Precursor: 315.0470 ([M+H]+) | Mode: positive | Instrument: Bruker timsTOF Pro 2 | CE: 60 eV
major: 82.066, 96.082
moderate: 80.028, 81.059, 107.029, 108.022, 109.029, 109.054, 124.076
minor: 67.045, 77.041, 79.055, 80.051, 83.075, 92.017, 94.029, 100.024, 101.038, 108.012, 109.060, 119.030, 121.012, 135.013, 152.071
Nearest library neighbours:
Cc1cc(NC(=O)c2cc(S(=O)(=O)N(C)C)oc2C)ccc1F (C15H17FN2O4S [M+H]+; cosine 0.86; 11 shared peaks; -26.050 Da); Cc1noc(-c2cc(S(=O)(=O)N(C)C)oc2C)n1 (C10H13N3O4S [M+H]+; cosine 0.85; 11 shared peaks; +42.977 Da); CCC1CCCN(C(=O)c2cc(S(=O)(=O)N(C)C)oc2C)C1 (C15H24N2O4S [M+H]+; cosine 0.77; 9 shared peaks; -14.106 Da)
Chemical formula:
C12H14N2O4S2
Annotate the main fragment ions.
109.029 C6H5O2+; 108.022 C6H4O2+; 82.066 C5H8N+; 81.059 C5H7N+; 80.051 C5H6N+
Connectivity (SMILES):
Cc1oc(S(=O)(=O)N(C)C)cc1C(=O)Nc1ccsc1
Give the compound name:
5-(dimethylsulfamoyl)-2-methyl-N-(thiophen-3-yl)furan-3-carboxamide
